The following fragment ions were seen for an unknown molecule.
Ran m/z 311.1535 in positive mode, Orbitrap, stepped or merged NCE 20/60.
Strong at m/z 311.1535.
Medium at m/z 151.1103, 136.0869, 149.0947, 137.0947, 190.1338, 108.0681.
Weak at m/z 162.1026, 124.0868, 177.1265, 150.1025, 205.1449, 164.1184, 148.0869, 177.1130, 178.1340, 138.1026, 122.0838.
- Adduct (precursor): [M+H]+
- Neutral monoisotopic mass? 310.1463
- Parent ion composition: C14H23N4O2S+
- Main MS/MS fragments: 151.1103 C8H13N3+; 149.0947 C8H11N3+; 136.0869 C7H10N3+
- Deduce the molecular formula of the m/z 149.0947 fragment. C8H11N3+
- Neutral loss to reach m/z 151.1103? C6H10NO2S
- Top-ranked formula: C14H22N4O2S
- Calc. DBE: 6
- Please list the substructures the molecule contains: aniline nitrogen; sulfonamide; piperidine; pyrimidine
- Report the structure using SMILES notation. Cc1cc(N2CCCC(NS(=O)(=O)C3CC3)C2)nc(C)n1
